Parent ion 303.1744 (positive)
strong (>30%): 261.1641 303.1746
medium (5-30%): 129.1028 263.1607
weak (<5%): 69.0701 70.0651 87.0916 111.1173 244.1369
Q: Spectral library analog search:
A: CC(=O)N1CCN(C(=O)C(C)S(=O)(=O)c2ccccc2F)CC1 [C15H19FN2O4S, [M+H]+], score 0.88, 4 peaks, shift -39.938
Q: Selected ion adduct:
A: [M+H]+
Q: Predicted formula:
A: C14H26N2O3S
Q: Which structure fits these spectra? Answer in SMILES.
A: CC(=O)NC1CCN(S(=O)(=O)CCC2CCCCC2)C1
Q: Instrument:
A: Bruker timsTOF Pro 2
Q: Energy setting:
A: 20 eV
Q: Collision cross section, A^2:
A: 175.2
